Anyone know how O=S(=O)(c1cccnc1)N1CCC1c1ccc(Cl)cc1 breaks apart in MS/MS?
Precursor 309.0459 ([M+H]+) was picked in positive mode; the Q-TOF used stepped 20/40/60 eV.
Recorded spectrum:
• m/z 79.042 h 79 assignment C5H5N+
• m/z 144.012 h 8 assignment C5H6NO2S+
• m/z 171.023 h 100
Collision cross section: 164.7
